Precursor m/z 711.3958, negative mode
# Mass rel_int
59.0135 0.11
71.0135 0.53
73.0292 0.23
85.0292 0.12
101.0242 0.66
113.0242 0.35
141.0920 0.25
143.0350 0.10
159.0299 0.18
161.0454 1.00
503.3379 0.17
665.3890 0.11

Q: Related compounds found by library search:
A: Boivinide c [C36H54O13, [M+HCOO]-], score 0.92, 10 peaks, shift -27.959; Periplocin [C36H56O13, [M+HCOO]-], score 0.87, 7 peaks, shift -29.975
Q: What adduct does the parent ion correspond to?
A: [M+HCOO]-
Q: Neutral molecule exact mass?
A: 666.3979
Q: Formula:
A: C36H58O11
Q: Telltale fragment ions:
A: 113.0242 = hexuronic-acid or hexose ring fragment, 59.0135 = acetate or sugar cross-ring ion
Q: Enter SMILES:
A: C1(O)C(OC2C(O)CC3C(=CCC4C3(C)C(=O)CC3(C)C(C(C)(O)C(O)CC=C(C)C)C(O)CC43C)C2(C)C)OC(CO)C(O)C1O
Q: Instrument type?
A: Orbitrap ID-X
Q: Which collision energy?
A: 30% (normalized)
